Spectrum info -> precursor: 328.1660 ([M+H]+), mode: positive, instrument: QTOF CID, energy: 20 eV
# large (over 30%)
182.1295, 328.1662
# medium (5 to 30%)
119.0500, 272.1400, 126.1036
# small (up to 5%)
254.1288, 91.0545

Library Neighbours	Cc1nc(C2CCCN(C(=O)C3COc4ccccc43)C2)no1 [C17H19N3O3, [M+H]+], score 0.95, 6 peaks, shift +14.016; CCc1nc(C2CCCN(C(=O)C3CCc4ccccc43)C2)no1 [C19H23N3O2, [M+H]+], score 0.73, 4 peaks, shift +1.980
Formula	C18H21N3O3
Smiles	CCc1nc(C2CCCN(C(=O)C3COc4ccccc43)C2)no1
